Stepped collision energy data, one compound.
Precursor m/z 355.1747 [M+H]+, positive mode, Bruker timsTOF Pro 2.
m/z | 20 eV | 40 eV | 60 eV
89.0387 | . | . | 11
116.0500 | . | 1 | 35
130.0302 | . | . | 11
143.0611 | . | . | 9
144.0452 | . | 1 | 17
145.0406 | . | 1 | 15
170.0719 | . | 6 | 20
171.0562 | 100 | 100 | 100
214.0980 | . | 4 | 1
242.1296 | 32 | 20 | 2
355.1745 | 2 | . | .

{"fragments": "242.1296 C14H16N3O+, 171.0562 C10H7N2O+, 144.0452 C9H6NO+, 116.0500 C8H6N+, 89.0387 C7H5+", "formula": "C17H21F3N4O", "name": "N-ethyl-N-{2-[methyl(2,2,2-trifluoroethyl)amino]ethyl}-2-(1H-pyrazol-1-yl)benzamide", "smiles": "CCN(CCN(C)CC(F)(F)F)C(=O)c1ccccc1-n1cccn1"}
